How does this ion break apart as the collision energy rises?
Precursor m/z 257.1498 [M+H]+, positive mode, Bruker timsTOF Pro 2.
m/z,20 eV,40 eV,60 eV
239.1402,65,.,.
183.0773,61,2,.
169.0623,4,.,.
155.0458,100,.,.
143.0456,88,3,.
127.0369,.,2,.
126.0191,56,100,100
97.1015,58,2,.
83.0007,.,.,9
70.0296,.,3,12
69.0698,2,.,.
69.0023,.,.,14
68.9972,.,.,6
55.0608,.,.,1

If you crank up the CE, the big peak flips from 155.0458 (C6H7N2O3+) to 126.0191 (C5H4NO3+).
fragments	239.1402 C12H19N2O3+, 183.0773 C8H11N2O3+, 155.0458 C6H7N2O3+, 143.0456 C5H7N2O3+, 126.0191 C5H4NO3+, 97.1015 C7H13+, 70.0296 C3H4NO+
formula	C12H20N2O4
smiles	COc1cc(C(=O)NCC(O)CC(C)(C)C)on1
name	N-(2-hydroxy-4,4-dimethylpentyl)-3-methoxy-1,2-oxazole-5-carboxamide
